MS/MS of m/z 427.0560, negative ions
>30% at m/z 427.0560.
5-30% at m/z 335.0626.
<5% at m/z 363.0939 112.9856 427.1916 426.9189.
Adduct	[M-H]-
Formula	C18H21ClN2O4S2
Fragments	335.0626 C16H16ClN2O2S-
Smiles	O=S1(=O)CCCN1c1cc(NS(=O)(=O)c2c(C)cc(C)cc2C)ccc1Cl
Instrument	Orbitrap ID-X
Collision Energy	NCE 20
